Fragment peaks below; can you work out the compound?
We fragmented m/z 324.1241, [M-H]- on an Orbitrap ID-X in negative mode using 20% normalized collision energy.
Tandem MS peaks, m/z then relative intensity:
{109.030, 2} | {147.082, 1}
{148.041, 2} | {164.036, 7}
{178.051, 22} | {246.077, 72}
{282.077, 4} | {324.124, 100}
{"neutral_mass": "325.1314", "precursor_ion": "C19H18NO4-", "fragments": "246.077 C13H12NO4-, 178.051 C9H8NO3-, 164.036 C8H6NO3-", "formula": "C19H19NO4", "rdbe": "11", "groups": "amide; alcohol; benzene ring", "smiles": "O=C(NCC(O)(c1ccccc1)C1CC1)c1ccc2c(c1)OCO2"}
